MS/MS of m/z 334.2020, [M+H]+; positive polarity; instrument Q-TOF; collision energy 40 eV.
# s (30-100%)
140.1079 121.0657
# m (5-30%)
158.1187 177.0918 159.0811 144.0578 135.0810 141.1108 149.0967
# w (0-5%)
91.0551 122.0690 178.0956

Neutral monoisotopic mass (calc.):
333.1940
Formulas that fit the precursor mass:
C12H27N7O2S (+0.1 ppm), C19H27NO4 (+2.1 ppm), C10H26F3N7S (+7.4 ppm), C16H31NO4S (-8.0 ppm); 20 CHNOPSFCl formulas within 10 ppm
Which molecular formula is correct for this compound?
C19H27NO4
Looking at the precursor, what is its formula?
C19H28NO4+
Main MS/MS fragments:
177.0918 C11H13O2+; 159.0811 C11H11O+; 158.1187 C8H16NO2+; 149.0967 C10H13O+; 144.0578 C10H8O+; 140.1079 C8H14NO+; 135.0810 C9H11O+; 121.0657 C8H9O+
SMILES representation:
COc1ccc(CCCC(=O)N2CCCCC2CCC(=O)O)cc1
